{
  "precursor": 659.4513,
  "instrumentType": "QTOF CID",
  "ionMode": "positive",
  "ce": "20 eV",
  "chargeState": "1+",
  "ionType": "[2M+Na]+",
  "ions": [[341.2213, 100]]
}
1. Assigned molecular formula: C19H30N2O2
